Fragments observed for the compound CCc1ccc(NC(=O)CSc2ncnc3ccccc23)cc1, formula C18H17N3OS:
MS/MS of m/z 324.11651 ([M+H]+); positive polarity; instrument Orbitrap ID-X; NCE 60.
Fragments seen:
s [30-100%]: 106.06499 [C7H8N+]	144.06813	163.03252 [C8H7N2S+]	175.03264 [C9H7N2S+] | m [5-30%]: 129.04462 [C8H5N2+]	134.05998 [C8H8NO+]	134.09636 [C9H12N+]	177.04825 [C9H9N2S+]
